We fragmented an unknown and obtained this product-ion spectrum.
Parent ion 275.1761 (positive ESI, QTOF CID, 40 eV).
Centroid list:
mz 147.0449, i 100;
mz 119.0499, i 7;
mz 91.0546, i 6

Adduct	[M+H]+
Formula	C16H22N2O2
Name	{[1-(2,3-dihydro-1-benzofuran-5-carbonyl)piperidin-3-yl]methyl}(methyl)amine
Smiles	CNCC1CCCN(C(=O)c2ccc3c(c2)CCO3)C1
